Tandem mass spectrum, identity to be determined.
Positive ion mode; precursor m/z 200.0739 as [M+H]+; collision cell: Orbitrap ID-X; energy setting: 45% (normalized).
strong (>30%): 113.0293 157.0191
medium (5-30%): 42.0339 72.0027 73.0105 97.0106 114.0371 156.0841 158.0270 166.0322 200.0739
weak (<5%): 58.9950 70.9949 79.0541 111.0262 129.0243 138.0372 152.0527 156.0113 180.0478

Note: [M+H]+ assumed; M = 200.0739 - 1.0073 = 199.0666 Da.
Against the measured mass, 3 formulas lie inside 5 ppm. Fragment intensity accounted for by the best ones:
C9H13NO2S -0.4 ppm, 100%
C7H7F2N5 -1.6 ppm, 31%
C4H14ClN5S +3.9 ppm, 15%
m/z 113.0293 fits C9H13NO2S (as C5H7NS+) and rules out C7H7F2N5.
With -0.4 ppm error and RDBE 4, C9H13NO2S fits the fragments better than the alternatives.
Which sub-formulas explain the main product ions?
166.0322 C8H8NOS+, loss of CH6O
158.0270 C6H8NO2S+, loss of propene (C3H6)
157.0191 C6H7NO2S+, loss of C3H7
156.0841 C8H14NS+, loss of carbon dioxide (CO2)
152.0527 C8H10NS+, loss of CH4O2
138.0372 C7H8NS+, loss of C2H6O2
114.0371 C5H8NS+, loss of C4H6O2
113.0293 C5H7NS+, loss of C4H7O2
97.0106 C5H5S+, loss of C4H9NO2
Suggested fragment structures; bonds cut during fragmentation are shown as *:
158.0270 *Cc1nc(C)sc1C(=O)O
157.0191 *Cc1nc(C)sc1C(=O)O
156.0841 *c1sc(C)nc1CC(C)C
152.0527 *c1sc(C)nc1CC(C)C
It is 2-methyl-4-(2-methylpropyl)-1,3-thiazole-5-carboxylic acid, C9H13NO2S; SMILES string Cc1nc(CC(C)C)c(C(=O)O)s1.
